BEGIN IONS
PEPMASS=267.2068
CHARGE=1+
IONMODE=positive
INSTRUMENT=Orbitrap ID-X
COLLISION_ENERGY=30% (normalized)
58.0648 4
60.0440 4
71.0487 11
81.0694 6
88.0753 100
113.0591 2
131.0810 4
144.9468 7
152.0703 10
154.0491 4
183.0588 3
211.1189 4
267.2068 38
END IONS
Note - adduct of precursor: [M+H]+. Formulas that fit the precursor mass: C15H26N2O2 (+0.4 ppm), C8H26N8S (-2.2 ppm), C10H27ClN6 (+3.6 ppm), C12H27FN2O3 (-3.9 ppm). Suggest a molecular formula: C15H26N2O2. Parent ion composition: C15H27N2O2+. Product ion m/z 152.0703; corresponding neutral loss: C7H17N. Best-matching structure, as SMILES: C12CCCCC1CC(NC(=O)NC1CCOC1)CC2.
